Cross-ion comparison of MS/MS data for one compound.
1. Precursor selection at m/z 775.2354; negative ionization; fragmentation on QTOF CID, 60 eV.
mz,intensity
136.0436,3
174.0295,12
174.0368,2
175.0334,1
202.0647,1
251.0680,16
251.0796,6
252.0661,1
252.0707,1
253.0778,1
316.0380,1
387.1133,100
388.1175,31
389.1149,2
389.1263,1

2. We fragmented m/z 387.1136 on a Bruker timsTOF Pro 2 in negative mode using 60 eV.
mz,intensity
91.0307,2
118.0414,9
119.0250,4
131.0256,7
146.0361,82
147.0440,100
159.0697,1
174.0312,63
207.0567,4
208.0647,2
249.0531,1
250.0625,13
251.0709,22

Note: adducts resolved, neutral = 388.1213 from 775.2354 as [2M-H]-; 388.1209 from 387.1136 as [M-H]-.
1. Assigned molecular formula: C18H20N4O4S
2. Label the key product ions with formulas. from the [M-H]- precursor, 250.0625 C14H8N3O2-; 174.0312 C8H4N3O2-; 146.0361 C7H4N3O-; 131.0256 C7H3N2O-; 118.0414 C6H4N3-
3. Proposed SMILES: c1(S(=O)(=O)N(CC)CC)cccc(C(=O)Nc2ccc3[nH]c(=O)[nH]c3c2)c1
